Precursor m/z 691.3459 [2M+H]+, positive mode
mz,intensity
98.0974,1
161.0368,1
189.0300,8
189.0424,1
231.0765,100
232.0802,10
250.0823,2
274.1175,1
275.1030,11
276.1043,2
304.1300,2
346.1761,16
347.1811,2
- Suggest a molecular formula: C18H23N3O4
- Give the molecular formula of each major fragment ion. 346.1761 C18H24N3O4+; 275.1030 C14H15N2O4+; 231.0765 C12H11N2O3+; 189.0300 C9H5N2O3+
- In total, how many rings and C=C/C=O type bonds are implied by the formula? 9
- Best-matching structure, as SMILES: CCC1CN(C(=O)c2ccc3c(=O)n(C(C)C)c(=O)[nH]c3c2)CCO1
- MS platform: Bruker timsTOF Pro 2
- Collision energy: 60 eV
- CCS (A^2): 265.1
